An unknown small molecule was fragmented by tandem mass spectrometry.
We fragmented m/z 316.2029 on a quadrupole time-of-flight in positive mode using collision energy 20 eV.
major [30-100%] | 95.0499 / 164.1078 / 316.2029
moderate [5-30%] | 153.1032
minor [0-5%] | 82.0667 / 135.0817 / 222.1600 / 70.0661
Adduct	[M+H]+
Formula	C18H25N3O2
Smiles	Cc1ccoc1CN1CCC(Oc2ccnc(CN(C)C)c2)C1
